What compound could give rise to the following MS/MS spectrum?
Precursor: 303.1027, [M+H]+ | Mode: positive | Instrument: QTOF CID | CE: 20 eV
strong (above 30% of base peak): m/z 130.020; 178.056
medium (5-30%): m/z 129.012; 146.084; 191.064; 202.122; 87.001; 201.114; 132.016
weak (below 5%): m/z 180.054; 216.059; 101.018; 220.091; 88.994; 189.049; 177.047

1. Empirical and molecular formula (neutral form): C13H14N6OS
2. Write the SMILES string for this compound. Cc1cc(C)cc(-n2nnnc2SCc2nnc(C)o2)c1
